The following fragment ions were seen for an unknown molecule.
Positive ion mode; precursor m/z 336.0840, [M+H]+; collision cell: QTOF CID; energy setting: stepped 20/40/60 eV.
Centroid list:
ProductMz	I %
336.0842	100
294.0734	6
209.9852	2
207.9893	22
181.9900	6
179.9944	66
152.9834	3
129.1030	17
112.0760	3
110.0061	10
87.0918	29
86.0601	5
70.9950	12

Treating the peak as [M+H]+ leaves a neutral of 336.0840 - 1.0073 = 335.0767 Da.
86 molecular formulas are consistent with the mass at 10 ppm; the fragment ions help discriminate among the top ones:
C7H19ClFN7OS2 +0.6 ppm, 92%
C9H16F3N3O5S +1.3 ppm, 93%
C15H17N3O2S2 +1.5 ppm, 95%
C11H13F3N5O2P +2.5 ppm, 95%
Tied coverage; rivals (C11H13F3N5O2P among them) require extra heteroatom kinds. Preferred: C15H17N3O2S2, +1.5 ppm, RDBE 9.
Fragments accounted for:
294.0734 C13H16N3OS2+, loss of ketene (C2H2O)
207.9893 C9H6NOS2+, loss of C6H12N2O
179.9944 C8H6NS2+, loss of C7H12N2O2
129.1030 C6H13N2O+, loss of C9H5NOS2
110.0061 C5H4NS+, loss of C10H14N2O2S
87.0918 C4H11N2+, loss of C11H7NO2S2
86.0601 C4H8NO+, loss of C11H10N2OS2
Proposed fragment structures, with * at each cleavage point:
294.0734 *N1CCN(C(=O)Cc2csc(-c3ccsc3)n2)CC1
207.9893 *C(=O)Cc1csc(-c2ccsc2)n1
179.9944 *Cc1csc(-c2ccsc2)n1
129.1030 *N1CCN(C(C)=O)CC1
Verdict: 1-(4-acetylpiperazin-1-yl)-2-[2-(thiophen-3-yl)-1,3-thiazol-4-yl]ethan-1-one, formula C15H17N3O2S2, SMILES CC(=O)N1CCN(C(=O)Cc2csc(-c3ccsc3)n2)CC1.
